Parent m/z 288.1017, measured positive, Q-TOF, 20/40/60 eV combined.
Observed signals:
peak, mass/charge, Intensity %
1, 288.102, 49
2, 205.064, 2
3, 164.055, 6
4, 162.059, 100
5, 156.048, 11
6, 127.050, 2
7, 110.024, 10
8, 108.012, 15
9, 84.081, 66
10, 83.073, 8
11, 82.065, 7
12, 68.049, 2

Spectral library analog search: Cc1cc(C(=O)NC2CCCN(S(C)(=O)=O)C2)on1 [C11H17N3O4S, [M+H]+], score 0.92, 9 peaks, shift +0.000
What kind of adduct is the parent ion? [M+H]+
Chemical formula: C11H17N3O4S
Signature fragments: 84.081 = tetrahydropyridinium (piperidine type)
Which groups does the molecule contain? amide; sulfonamide; piperidine
Structure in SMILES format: Cc1cc(C(=O)NC2CCCN(S(C)(=O)=O)C2)no1
